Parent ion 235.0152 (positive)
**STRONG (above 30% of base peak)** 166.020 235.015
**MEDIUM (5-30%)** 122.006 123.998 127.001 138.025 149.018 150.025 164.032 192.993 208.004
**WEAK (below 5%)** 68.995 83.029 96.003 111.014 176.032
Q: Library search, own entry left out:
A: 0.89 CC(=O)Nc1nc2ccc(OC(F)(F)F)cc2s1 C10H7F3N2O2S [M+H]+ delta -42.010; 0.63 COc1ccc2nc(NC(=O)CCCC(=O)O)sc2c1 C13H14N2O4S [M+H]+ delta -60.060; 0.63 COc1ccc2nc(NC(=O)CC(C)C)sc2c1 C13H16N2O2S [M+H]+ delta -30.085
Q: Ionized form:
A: [M+H]+
Q: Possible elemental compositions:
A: C8H5F3N2OS (+1.9 ppm), C6H8ClN4O2P (+2.5 ppm), C4H9Cl2FN4O2 (-3.1 ppm), C7H7ClF4O2 (+3.6 ppm), C7H4F2N2O5 (-3.9 ppm); 14 CHNOPSFCl formulas within 5 ppm
Q: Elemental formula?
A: C8H5F3N2OS
Q: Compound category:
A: Organoheterocyclic compounds > Benzothiazoles
Q: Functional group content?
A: benzene ring; thiazole; trifluoromethyl
Q: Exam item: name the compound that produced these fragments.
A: riluzole
Q: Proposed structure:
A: Nc1nc2ccc(OC(F)(F)F)cc2s1
Q: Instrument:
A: Orbitrap ID-X
Q: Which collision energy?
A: NCE 20/60 merged
